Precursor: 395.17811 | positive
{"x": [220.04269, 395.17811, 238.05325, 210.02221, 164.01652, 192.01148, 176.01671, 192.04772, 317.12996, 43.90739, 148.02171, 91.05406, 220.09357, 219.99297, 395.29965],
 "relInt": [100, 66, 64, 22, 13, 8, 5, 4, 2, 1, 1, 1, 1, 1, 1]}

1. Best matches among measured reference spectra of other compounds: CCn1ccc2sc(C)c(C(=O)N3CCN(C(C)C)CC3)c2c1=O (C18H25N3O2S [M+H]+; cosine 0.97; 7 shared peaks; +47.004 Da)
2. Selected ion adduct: [M+H]+
3. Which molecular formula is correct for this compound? C23H26N2O2S
4. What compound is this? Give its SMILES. O=C(c1c(C)sc2ccn(CC)c(=O)c12)N1CCC(Cc2ccccc2)CC1
5. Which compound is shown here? 3-(4-BENZYLPIPERIDINE-1-CARBONYL)-5-ETHYL-2-METHYL-4H,5H-THIENO[3,2-C]PYRIDIN-4-ONE
6. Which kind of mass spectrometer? Orbitrap ID-X
7. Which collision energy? NCE 20/30/60 merged
